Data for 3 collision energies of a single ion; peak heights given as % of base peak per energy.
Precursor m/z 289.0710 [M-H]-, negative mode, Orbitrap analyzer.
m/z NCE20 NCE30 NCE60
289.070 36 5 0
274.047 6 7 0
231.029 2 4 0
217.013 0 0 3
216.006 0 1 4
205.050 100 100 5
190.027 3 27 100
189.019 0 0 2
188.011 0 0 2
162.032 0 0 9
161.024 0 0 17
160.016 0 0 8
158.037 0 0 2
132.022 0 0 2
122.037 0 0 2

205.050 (C11H9O4-) rules the low-energy spectrum, and 190.027 (C10H6O4-) rules the high-energy one.
Q: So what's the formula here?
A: C15H14O6
Q: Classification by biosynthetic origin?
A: Polyketides > Naphthalenes > Naphthalenes and derivatives
Q: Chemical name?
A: O8-Demethylfonsecin B
Q: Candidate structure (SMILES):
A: c1(OC)cc(O)cc2cc3c(c(O)c12)C(=O)CC(C)(O)O3
